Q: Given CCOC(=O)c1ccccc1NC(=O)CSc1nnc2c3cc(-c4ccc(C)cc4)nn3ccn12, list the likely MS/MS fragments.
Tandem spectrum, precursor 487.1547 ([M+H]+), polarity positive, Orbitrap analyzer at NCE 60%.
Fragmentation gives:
Intense (> 30 %): 148.039 [C8H6NO2+]; 192.011 [C9H6NO2S+]; 219.079; 223.098; 226.098; 237.036; 250.109 [C14H12N5+]; 252.059; 280.066 [C14H10N5S+]; 281.073; 294.081 [C15H12N5S+]
Moderate (5–30 %): 220.087
